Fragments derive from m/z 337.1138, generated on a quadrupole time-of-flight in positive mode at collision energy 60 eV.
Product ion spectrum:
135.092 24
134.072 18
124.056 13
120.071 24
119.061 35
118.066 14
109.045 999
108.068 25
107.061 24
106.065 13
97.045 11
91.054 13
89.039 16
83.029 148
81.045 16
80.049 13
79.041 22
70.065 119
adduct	[M+H]+
neutral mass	336.1056
fragments	109.045 C7H6F+, 70.065 C4H8N+
formula	C15H17FN4O2S
rdbe	9
smiles	N1CCCC1c1ccc(NS(=O)(=O)Cc2cccc(F)c2)nn1
